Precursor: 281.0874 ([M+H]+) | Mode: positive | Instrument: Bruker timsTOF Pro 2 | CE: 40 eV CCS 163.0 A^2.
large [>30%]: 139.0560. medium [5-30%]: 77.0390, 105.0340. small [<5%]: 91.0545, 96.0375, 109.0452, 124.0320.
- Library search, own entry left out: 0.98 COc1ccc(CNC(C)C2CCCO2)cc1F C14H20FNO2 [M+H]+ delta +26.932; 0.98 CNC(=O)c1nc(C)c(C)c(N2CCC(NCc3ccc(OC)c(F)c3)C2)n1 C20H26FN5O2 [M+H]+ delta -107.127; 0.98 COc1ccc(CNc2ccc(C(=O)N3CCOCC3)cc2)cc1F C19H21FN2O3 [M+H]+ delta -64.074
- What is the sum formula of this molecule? C12H13FN4OS
- Fragment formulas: 139.0560 C8H8FO+, 109.0452 C7H6F+, 105.0340 C7H5O+, 77.0390 C6H5+
- Structure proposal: COc1ccc(CSc2nc(N)cc(N)n2)cc1F
